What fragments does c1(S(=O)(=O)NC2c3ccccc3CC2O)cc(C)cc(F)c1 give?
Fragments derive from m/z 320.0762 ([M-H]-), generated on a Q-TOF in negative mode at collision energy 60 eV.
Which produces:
<pre>
  173.007 (5) C7H6FO2S-
  125.041 (9)
  124.057 (15)
  109.046 (100) C7H6F-
  89.040 (68) C7H5-
</pre>
